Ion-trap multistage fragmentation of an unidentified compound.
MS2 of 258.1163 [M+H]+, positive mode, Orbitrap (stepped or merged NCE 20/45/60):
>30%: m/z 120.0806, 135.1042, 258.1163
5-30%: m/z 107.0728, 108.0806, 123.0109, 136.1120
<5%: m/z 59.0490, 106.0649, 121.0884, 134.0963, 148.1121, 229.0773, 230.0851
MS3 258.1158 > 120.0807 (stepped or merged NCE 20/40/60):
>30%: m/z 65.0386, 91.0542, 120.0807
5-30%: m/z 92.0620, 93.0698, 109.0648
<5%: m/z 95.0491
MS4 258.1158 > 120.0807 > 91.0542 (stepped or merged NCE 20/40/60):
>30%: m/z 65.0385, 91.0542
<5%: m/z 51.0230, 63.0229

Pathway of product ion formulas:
C12H20NO3S+ -(C4H10O3S)-> C8H10N+ -(CH3N)-> C7H7+
- Neutral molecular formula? C12H19NO3S
- Structural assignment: CCN(CCCS(=O)(=O)O)c1cccc(C)c1
